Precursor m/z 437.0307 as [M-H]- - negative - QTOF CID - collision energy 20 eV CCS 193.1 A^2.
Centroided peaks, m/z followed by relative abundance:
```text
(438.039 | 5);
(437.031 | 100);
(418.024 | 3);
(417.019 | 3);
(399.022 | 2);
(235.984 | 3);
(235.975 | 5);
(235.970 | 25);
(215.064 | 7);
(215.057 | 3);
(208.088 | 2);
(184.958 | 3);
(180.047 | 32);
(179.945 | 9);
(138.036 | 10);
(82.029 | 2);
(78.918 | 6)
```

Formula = C19H17BrF2N2O3
Smiles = OC1CC(C(=O)NCc2cc(Br)ccc2F)N(C(=O)c2ccc(F)cc2)C1
